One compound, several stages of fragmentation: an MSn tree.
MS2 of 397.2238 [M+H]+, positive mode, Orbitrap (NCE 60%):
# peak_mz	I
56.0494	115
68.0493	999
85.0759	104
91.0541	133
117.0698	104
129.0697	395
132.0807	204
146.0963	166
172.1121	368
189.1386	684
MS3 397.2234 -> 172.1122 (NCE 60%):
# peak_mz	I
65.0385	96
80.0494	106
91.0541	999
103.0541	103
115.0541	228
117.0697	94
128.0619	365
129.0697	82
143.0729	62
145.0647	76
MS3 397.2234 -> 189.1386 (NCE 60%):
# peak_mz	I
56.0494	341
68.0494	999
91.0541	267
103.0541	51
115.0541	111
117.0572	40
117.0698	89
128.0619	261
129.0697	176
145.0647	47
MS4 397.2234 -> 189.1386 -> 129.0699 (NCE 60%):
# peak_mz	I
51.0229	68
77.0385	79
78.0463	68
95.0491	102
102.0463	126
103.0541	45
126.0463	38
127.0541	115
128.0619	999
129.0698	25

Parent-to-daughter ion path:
C22H29N4O3+ -(C10H15N3O3)-> C12H14N+
C22H29N4O3+ -(C10H12N2O3)-> C12H17N2+ -(C2H8N2)-> C10H9+
Candidate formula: C22H28N4O3
Putative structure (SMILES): CC(C(=O)N1CCN(C(=O)c2ccco2)CC1)N1CC(N)C(c2ccccc2)C1
